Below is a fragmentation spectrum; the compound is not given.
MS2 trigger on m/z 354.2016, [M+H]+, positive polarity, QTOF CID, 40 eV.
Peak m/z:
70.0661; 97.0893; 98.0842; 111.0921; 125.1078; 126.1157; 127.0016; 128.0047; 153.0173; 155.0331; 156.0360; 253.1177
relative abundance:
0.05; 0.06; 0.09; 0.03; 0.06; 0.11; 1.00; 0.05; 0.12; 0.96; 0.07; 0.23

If [M+H]+ is correct, the neutral compound is 354.2016 - 1.0073 = 353.1943 Da.
Within 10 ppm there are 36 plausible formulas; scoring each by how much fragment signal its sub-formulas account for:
C18H28FN3OS +1.7 ppm, 98%
C17H27N3O5 -2.1 ppm, 86%
C13H23N9O3 +5.5 ppm, 94%
C11H25F2N9S +6.1 ppm, 90%
Formula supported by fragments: C18H28FN3OS, +1.7 ppm, RDBE 6.
Key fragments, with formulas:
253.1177 C13H18FN2S+, loss of C5H11NO
155.0331 C8H8FS+, loss of C10H21N3O
153.0173 C8H6FS+, loss of C10H23N3O
127.0016 C6H4FS+, loss of C12H25N3O
126.1157 C7H14N2+, loss of C11H15FNOS
98.0842 C5H10N2+, loss of C13H19FNOS
97.0893 C6H11N+, loss of C12H18FN2OS
Explained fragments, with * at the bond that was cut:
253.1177 *CN1CCN(CCSc2ccc(F)cc2)CC1
155.0331 *CCSc1ccc(F)cc1
153.0173 *CCSc1ccc(F)cc1
127.0016 *Sc1ccc(F)cc1
Annotated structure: N-tert-butyl-2-(4-{2-[(4-fluorophenyl)sulfanyl]ethyl}piperazin-1-yl)acetamide (C18H28FN3OS), CC(C)(C)NC(=O)CN1CCN(CCSc2ccc(F)cc2)CC1
